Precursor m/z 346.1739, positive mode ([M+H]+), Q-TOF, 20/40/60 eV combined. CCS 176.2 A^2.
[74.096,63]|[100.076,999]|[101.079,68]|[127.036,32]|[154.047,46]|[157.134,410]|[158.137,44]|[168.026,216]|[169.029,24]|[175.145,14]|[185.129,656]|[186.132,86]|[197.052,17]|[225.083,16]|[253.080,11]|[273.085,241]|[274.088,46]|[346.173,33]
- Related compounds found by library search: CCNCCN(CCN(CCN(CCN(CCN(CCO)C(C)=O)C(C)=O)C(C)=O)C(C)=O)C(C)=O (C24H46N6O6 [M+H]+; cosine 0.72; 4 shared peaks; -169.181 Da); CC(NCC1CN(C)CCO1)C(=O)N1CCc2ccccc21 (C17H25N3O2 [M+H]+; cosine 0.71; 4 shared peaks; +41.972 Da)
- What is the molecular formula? C16H22F3N3O2
- MS2 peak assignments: 273.085 C12H12F3N2O2+, 185.129 C9H17N2O2+, 168.026 C8H4F2NO+, 157.134 C8H17N2O+, 154.047 C8H6F2N+, 127.036 C7H5F2+, 100.076 C5H10NO+, 74.096 C4H12N+
- Anyone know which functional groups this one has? amide; urea; benzene ring; trifluoromethyl
- Structure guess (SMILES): CCN(CC(=O)Nc1ccccc1C(F)(F)F)C(=O)N(C)C(C)C
